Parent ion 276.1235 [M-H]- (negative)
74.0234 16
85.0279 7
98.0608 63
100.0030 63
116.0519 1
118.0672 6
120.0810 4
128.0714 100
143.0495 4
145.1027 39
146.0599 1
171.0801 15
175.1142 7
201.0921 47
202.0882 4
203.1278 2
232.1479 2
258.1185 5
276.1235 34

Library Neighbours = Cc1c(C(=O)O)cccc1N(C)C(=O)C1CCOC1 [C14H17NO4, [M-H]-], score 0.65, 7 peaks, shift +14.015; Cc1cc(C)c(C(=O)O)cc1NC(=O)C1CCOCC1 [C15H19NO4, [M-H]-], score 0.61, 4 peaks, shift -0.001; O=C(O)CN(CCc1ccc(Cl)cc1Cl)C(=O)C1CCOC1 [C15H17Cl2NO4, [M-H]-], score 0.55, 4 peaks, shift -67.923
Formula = C15H19NO4
Diagnostic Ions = 74.0234 = glycinate
Name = 2-{[4-(2-methylphenyl)oxan-4-yl]formamido}acetic acid
Smiles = Cc1ccccc1C1(C(=O)NCC(=O)O)CCOCC1
Instrument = Bruker timsTOF Pro 2
Collision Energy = 40 eV
Ccs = 169.7
